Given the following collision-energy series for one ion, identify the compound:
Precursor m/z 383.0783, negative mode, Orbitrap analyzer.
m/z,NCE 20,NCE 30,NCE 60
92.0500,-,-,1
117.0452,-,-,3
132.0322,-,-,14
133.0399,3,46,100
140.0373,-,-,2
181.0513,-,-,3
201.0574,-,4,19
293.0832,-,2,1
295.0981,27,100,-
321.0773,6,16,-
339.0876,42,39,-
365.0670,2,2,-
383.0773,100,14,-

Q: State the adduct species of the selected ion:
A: [M-H]-
Q: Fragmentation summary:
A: 339.0876 C17H12FN4O3-; 321.0773 C17H10FN4O2-; 295.0981 C16H12FN4O-
Q: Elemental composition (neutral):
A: C18H13FN4O5
Q: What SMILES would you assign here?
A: n1c(Nc2ccc(O)c(C(=O)O)c2)ncc(F)c1Nc1ccc(C(=O)O)cc1
